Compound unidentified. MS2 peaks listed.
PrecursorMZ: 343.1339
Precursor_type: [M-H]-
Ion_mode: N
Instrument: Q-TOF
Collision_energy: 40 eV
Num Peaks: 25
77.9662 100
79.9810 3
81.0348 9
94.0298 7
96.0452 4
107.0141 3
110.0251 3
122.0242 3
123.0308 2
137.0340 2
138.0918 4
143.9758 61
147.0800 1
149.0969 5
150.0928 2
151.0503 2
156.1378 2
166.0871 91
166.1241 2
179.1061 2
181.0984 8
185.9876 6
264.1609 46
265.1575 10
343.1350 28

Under [M-H]-, neutral M equals 343.1339 + 1.0073 = 344.1412 Da.
Candidates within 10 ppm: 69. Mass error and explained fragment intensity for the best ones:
C14H22FN4O3P -0.5 ppm, 73%
C15H24N2O5S +1.7 ppm, 99%
C17H21N4O2P +2.8 ppm, 73%
C9H25N6O4PS +4.7 ppm, 97%
C13H21FN6O2S -5.5 ppm, 100%
Rather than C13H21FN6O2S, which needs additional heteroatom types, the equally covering C15H24N2O5S is selected (+1.7 ppm, RDBE 5).
Going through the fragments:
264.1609 C15H22NO3-, loss of HNO2S
166.0871 C9H12NO2-, loss of C6H11NO3S
143.9758 C4H2NO3S-, loss of C11H21NO2
81.0348 C5H5O-, loss of C10H18N2O4S
77.9662 NO2S-, loss of C15H23NO3
Substructure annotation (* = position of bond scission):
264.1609 *c1cc(C(=O)N(CCC)CC2CCCCO2)c(C)o1
166.0871 *c1cc(C(=O)N(*)CCC)c(C)o1
143.9758 *c1cc(S(N)(=O)=O)oc1*
81.0348 *c1cc(*)c(C)o1
Which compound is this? 2-methyl-N-[(oxan-2-yl)methyl]-N-propyl-5-sulfamoylfuran-3-carboxamide, C15H24N2O5S, SMILES CCCN(CC1CCCCO1)C(=O)c1cc(S(N)(=O)=O)oc1C.
